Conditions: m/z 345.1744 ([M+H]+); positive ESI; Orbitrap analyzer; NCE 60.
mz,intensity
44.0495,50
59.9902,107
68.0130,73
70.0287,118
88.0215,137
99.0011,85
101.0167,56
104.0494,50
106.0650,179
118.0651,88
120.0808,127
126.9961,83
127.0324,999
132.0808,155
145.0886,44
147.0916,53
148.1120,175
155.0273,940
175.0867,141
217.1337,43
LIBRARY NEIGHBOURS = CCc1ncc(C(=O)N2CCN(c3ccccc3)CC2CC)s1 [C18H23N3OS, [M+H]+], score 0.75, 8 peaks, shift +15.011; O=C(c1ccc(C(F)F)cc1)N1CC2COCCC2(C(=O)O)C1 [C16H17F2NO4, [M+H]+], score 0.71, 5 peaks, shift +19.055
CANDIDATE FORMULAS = C18H24N4OS (+0.1 ppm), C19H30Cl2O (-0.7 ppm), C13H27F2N2O4P (-1.5 ppm), C13H24F4N4S (+3.9 ppm), C15H22F6N2 (-4.6 ppm); 27 CHNOPSFCl formulas within 5 ppm
FORMULA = C18H24N4OS
PRECURSOR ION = C18H25N4OS+
FRAGMENTS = 155.0273 C6H7N2OS+; 127.0324 C5H7N2S+; 106.0650 C7H8N+
GROUPS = amide, aniline nitrogen, benzene ring, piperazine, thiazole
SMILES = CCNc1ncc(C(=O)N2CCN(c3ccccc3)CC2CC)s1
